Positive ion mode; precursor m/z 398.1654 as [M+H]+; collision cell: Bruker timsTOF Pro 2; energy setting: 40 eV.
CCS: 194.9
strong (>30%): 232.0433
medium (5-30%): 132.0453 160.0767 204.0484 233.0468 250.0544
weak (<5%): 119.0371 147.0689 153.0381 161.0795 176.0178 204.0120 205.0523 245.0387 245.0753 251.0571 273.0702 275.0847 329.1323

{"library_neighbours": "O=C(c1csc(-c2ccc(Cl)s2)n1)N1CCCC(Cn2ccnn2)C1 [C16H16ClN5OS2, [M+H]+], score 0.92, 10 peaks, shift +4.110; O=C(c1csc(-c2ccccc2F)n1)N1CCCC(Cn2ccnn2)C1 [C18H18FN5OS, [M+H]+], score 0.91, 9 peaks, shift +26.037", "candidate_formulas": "C28H19N3 (+0.6 ppm), C20H23N5O2S (+2.2 ppm), C19H25ClFN3O3 (+3.2 ppm), C27H24ClN (-4.0 ppm), C15H21ClFN9O (+10.0 ppm); 107 CHNOPSFCl formulas within 10 ppm", "formula": "C20H23N5O2S", "rdbe": "12", "smiles": "CCOc1ccc(-c2nc(C(=O)N3CCCC(Cn4ccnn4)C3)cs2)cc1"}
